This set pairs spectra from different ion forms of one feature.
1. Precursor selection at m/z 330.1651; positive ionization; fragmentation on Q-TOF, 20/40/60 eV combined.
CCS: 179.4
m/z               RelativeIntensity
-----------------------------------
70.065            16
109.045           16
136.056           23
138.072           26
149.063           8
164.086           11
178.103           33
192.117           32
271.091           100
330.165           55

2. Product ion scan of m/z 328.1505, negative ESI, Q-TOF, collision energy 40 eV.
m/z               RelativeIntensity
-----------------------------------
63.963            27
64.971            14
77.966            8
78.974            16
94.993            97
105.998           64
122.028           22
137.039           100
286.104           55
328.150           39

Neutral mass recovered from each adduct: 329.1578 from 330.1651 as [M+H]+; 329.1578 from 328.1505 as [M-H]-.
FORMULA: C15H24FN3O2S
FRAGMENTS: from the [M+H]+ precursor, 271.091 C12H16FN2O2S+, 192.117 C7H18N3OS+, 178.103 C11H13FN+, 138.072 C8H9FN+, 136.056 C8H7FN+
SMILES: Cc1cc(F)ccc1N1CCCC(NS(=O)(=O)NC(C)C)C1
